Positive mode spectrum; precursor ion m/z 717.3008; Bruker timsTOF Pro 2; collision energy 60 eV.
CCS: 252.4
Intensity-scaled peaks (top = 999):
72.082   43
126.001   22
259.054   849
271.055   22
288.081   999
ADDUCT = [2M+H]+
FORMULA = C18H22N4O2S
SMILES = Cc1cccc(NC(=O)c2csc(CCN)n2)c1C(=O)N1CCCC1
NAME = 2-(2-aminoethyl)-N-[3-methyl-2-(pyrrolidine-1-carbonyl)phenyl]-1,3-thiazole-4-carboxamide
